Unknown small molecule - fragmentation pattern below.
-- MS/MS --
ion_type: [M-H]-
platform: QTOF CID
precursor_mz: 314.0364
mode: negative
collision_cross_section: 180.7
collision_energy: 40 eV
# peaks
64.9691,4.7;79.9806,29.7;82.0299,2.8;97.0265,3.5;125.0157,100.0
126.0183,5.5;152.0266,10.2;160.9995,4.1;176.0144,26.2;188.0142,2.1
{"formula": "C12H14ClN3O3S", "smiles": "Cc1onc(N)c1S(=O)(=O)NCCc1cccc(Cl)c1"}
